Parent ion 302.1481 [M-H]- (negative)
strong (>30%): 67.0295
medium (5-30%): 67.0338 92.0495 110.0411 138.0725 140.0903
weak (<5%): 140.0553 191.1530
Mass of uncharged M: 303.1558. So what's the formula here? C14H20F3N3O. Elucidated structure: O=C(CCn1cccn1)NC1CCCCC1CC(F)(F)F. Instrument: Bruker timsTOF Pro 2. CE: 60 eV.
